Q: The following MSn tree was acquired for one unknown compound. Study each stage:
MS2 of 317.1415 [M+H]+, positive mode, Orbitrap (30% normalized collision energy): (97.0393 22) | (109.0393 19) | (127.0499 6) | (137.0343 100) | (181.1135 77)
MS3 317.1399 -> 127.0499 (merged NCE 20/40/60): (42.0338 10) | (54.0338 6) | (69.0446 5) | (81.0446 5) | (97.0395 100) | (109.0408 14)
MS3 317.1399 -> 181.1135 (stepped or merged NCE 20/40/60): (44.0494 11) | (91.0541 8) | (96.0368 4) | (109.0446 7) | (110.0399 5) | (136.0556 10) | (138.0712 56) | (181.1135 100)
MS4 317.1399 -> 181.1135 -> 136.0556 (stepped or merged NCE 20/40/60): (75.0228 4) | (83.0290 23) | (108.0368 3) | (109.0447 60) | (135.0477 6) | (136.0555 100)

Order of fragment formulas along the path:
C16H18FN4O2+ -(C6H4N2O2)-> C10H14FN2+ -(C2H7N)-> C8H7FN+
formula: C16H17FN4O2
smiles: O=C(Cn1ncccc1=O)N1CCN(c2ccc(F)cc2)CC1
